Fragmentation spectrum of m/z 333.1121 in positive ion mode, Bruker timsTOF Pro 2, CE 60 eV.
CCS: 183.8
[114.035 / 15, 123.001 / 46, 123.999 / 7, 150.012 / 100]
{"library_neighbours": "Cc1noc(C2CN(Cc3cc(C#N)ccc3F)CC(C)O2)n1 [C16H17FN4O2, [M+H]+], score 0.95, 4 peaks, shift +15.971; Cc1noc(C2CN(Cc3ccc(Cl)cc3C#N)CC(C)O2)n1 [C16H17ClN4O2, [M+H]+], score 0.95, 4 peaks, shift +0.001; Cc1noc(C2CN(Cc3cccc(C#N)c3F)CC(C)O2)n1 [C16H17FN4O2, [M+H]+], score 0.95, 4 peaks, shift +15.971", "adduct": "[M+H]+", "formula": "C16H17ClN4O2", "fragments": "150.012 C8H5ClN+; 123.001 C7H4Cl+; 114.035 C8H4N+", "rdbe": "10", "smiles": "N1(Cc2ccc(C#N)cc2Cl)CC(C)OC(c2nc(C)no2)C1"}
